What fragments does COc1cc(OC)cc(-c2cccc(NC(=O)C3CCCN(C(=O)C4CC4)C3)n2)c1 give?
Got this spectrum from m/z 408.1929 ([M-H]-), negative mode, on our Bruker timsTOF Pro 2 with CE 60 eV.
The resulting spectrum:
strong (>30%): 214.075 [C12H10N2O2-] 226.039 198.043 241.062 [C13H9N2O3-] 229.099 [C13H13N2O2-] 110.062 [C6H8NO-]
medium (5-30%): 213.067 [C12H9N2O2-] 184.063 83.051 [C5H7O-] 171.055 199.051
weak (<5%): 185.072 [C11H9N2O-] 84.046 [C4H6NO-]
